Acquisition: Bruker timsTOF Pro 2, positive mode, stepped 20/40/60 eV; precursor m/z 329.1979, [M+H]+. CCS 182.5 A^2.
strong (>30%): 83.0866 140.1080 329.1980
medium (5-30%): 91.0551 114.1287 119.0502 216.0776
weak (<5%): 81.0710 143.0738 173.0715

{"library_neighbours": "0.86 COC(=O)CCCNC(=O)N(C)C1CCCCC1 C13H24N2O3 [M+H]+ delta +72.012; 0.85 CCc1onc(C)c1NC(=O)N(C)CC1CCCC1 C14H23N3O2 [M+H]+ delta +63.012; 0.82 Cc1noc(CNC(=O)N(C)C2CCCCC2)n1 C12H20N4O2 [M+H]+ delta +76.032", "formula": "C18H24N4O2", "smiles": "Cc1ccccc1-c1nc(CNC(=O)N(C)CC2CCCC2)no1"}
